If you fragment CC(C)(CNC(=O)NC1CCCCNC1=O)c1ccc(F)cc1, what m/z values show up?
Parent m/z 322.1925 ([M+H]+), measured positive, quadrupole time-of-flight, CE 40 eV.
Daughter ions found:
strong (>30%): 84.081 [C5H10N+] 129.103 [C6H13N2O+]
medium (5-30%): 109.045 [C7H6F+]
weak (<5%): 156.083
